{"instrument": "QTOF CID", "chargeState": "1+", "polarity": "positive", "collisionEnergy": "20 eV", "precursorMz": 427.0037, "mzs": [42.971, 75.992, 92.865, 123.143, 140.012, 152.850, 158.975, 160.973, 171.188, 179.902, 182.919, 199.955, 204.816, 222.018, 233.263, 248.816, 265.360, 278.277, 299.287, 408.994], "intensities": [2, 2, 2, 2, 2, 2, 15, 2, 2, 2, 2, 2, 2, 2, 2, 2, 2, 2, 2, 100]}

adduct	[M+H]+
formula	C16H12Cl2N4O4S
smiles	O=C(O)CCc1nc2c(=O)[nH]c(SCc3c(Cl)cccc3Cl)nc2nc1O
